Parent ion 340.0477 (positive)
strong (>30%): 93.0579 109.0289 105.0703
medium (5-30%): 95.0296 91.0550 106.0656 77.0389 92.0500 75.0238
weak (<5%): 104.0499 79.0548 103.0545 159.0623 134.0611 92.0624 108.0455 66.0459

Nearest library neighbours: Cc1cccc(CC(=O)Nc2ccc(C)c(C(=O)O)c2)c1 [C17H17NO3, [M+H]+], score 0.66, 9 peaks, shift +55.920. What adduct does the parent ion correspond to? [M+H]+. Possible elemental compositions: C15H14FNO3S2 (+1.5 ppm), C12H15F2NO4S2 (-1.9 ppm), C10H10ClN9OS (-3.9 ppm), C9H15FN5O2PS2 (+4.5 ppm), C13H3F2N9O (-7.2 ppm); 103 CHNOPSFCl formulas within 10 ppm. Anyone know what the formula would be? C15H14FNO3S2. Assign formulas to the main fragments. 106.0656 C7H8N+; 104.0499 C7H6N+; 95.0296 C6H4F+; 92.0500 C6H6N+; 77.0389 C6H5+. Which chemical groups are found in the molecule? amide; sulfone; thioether; benzene ring; aryl fluoride. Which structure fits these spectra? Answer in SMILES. CSCC(=O)Nc1ccc(S(=O)(=O)c2ccc(F)cc2)cc1. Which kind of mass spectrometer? Bruker timsTOF Pro 2. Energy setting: 60 eV. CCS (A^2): 185.2.
